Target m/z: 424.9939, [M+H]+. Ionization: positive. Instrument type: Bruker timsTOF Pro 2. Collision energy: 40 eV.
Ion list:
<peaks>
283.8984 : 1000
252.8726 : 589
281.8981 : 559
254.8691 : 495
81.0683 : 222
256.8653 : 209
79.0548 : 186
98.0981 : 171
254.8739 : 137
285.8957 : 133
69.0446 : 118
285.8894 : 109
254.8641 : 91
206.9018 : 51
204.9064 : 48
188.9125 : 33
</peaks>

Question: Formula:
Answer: C14H18BrClN2O4S
Question: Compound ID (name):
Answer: 4-bromo-2-chloro-N-[2-(4-hydroxy-4-methylpiperidin-1-yl)-2-oxoethyl]benzene-1-sulfonamide
Question: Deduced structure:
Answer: CC1(O)CCN(C(=O)CNS(=O)(=O)c2ccc(Br)cc2Cl)CC1
